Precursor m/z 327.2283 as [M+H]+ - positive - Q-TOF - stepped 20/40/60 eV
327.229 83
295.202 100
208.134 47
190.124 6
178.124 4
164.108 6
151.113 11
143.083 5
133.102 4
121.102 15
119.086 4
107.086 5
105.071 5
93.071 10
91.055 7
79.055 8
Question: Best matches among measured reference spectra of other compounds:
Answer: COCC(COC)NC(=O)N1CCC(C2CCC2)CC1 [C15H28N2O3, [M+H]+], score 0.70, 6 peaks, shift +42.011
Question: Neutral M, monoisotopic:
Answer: 326.2206
Question: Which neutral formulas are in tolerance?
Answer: C17H30N2O4 (+1.4 ppm), C18H31FN2S (+5.6 ppm), C10H27FN8O3 (+6.2 ppm), C17H31ClN4 (-8.3 ppm), C15H29F3N2O2 (+8.9 ppm); 18 CHNOPSFCl formulas within 10 ppm
Question: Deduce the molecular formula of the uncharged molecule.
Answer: C17H30N2O4
Question: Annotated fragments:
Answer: 295.202 C16H27N2O3+; 208.134 C12H18NO2+; 151.113 C10H15O+; 121.102 C9H13+; 93.071 C7H9+
Question: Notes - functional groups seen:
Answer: methoxy, urea, pyrrolidine
Question: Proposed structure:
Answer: C1CCC2C1C1(CCOCC1)CN2C(=O)NC(COC)COC
Question: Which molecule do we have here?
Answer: rac-(3aR,6aR)-N-(1,3-dimethoxypropan-2-yl)-hexahydro-1H-spiro[cyclopenta[b]pyrrole-3,4'-oxane]-1-carboxamide
